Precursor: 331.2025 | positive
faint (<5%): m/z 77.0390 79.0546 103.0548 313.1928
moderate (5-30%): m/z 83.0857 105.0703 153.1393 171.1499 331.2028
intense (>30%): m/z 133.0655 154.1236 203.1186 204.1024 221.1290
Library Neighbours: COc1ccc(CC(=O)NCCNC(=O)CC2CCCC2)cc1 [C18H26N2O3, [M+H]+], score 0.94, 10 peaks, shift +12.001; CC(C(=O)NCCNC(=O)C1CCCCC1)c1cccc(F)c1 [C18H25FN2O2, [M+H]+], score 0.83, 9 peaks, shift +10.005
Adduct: [M+H]+
Candidate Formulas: C12H26N8OS (+0.6 ppm), C16H27FN2O4 (-0.8 ppm), C19H26N2O3 (+2.7 ppm), C9H24F2N8O3 (+3.9 ppm), C17H23FN6 (-4.8 ppm); 25 CHNOPSFCl formulas within 10 ppm
Formula: C19H26N2O3
Precursor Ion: C19H27N2O3+
Diagnostic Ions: 77.0390 = phenyl
Smiles: O=C(Cc1ccc2c(c1)CCO2)NCCNC(=O)CC1CCCC1
Instrument: Bruker timsTOF Pro 2
Collision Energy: stepped 20/40/60 eV
Ccs: 191.3
